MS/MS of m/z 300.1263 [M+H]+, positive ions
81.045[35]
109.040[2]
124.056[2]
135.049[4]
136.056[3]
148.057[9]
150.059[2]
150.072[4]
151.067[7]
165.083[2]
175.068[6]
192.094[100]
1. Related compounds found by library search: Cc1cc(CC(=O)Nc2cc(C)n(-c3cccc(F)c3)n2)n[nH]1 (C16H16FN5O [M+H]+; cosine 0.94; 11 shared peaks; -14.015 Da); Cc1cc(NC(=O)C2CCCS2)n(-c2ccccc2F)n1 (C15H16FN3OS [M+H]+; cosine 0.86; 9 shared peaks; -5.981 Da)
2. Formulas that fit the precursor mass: C9H22ClN5O2S (+2.5 ppm), C15H14FN5O (+2.6 ppm), C11H19F2NO6 (+3.3 ppm), C12H24ClFNO2P (-9.0 ppm), C13H24Cl2FNO (-9.6 ppm); 30 CHNOPSFCl formulas within 10 ppm
3. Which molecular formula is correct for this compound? C15H14FN5O
4. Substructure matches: amide; benzene ring; pyrazole; aryl fluoride
5. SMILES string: Cc1cc(NC(=O)Cc2ccn[nH]2)nn1-c1cccc(F)c1
6. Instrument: Bruker timsTOF Pro 2
7. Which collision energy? 40 eV
8. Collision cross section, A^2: 170.6
